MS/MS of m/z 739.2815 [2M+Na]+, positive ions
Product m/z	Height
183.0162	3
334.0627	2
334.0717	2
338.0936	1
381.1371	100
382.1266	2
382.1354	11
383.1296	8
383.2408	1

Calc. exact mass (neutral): 358.1463. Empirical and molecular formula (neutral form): C18H22N4O2S. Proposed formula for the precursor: C36H44N8NaO4S2+. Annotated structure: CC(C)c1nn(C)c2sc(C(=O)Nc3ccc(OCCN)cc3)cc12. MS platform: Bruker timsTOF Pro 2. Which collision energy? 40 eV. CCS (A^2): 279.7.
